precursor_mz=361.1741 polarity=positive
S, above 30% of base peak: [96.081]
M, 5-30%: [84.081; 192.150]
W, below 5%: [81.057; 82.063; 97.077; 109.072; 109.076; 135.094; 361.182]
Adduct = [M+Na]+
Formula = C18H22N6O
Groups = tertiary amine, pyridine, pyrrolidine, pyrazole
Smiles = Cc1cc(C)n(CC2CCCN2Cc2nc(-c3ccccn3)no2)n1
Instrument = Bruker timsTOF Pro 2
Collision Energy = 40 eV
Ccs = 180.9
